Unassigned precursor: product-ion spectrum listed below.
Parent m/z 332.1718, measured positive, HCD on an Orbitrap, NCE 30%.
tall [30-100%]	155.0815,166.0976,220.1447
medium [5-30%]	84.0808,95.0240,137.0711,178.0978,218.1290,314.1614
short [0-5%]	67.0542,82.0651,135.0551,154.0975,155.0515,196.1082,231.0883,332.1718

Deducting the [M+H]+ adduct from the precursor gives 332.1718 - 1.0073 = 331.1645 Da.
We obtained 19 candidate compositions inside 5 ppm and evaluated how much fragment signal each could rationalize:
C16H21N5O3 +0.3 ppm, 100%
C11H22ClN9O +2.8 ppm, 62%
C13H22FN5O4 -3.2 ppm, 98%
C10H22N9O2P +3.4 ppm, 100%
C14H26N3O4P -4.7 ppm, 98%
Tie-break: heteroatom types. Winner C16H21N5O3 (+0.3 ppm, RDBE 9); runner-up C10H22N9O2P needs more element kinds.
The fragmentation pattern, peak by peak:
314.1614 C16H20N5O2+, loss of water (H2O)
220.1447 C12H18N3O+, loss of C4H4N2O2
166.0976 C8H12N3O+, loss of C8H10N2O2
155.0815 C7H11N2O2+, loss of C9H11N3O
84.0808 C5H10N+, loss of C11H12N4O3; tetrahydropyridinium (piperidine type)
For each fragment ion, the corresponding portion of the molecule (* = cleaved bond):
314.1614 *C(=O)c1cnn(C2CCN(C(=O)c3cc(CCC)[nH]n3)CC2)c1
220.1447 *C1CCN(C(=O)c2cc(CCC)[nH]n2)CC1
84.0808 *C1CCN(*)CC1
Assigned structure CCCc1cc(C(=O)N2CCC(n3cc(C(=O)O)cn3)CC2)n[nH]1; molecular formula C16H21N5O3.
